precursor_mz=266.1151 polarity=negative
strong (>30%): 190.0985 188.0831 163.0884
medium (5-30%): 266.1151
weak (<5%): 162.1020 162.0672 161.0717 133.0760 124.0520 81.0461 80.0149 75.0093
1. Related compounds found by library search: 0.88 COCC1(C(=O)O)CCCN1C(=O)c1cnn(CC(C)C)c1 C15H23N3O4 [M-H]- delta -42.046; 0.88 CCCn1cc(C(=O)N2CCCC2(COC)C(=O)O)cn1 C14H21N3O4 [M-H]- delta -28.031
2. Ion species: [M-H]-
3. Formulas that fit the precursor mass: C12H17N3O4 (+1.8 ppm), C9H18FN3O5 (-2.5 ppm), C13H13N7 (-3.2 ppm), C15H16F3N (-4.1 ppm); 15 CHNOPSFCl formulas within 10 ppm
4. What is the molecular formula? C12H17N3O4
5. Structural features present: carboxylic acid; amide; methoxy; pyrrolidine; pyrazole
6. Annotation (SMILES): COCC1(C(=O)O)CCCN1C(=O)c1cnn(C)c1
7. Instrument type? Bruker timsTOF Pro 2
8. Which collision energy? 20 eV
9. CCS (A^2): 159.5
